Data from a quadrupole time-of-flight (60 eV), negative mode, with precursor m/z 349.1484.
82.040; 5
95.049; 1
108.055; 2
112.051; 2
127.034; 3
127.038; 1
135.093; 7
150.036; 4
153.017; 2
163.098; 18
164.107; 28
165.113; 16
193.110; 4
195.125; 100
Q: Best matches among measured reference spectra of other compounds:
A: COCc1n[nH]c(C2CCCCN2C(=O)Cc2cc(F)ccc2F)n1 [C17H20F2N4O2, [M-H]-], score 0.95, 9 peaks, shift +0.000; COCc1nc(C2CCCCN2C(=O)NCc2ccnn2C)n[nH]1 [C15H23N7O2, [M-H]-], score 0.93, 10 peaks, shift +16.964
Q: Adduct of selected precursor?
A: [M-H]-
Q: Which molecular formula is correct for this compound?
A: C17H20F2N4O2
Q: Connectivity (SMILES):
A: c1cc(F)cc(F)c1CC(=O)N1CCCCC1c1nc(COC)n[nH]1
Q: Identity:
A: 2-(2,4-difluorophenyl)-1-{2-[3-(methoxymethyl)-1H-1,2,4-triazol-5-yl]piperidin-1-yl}ethan-1-one
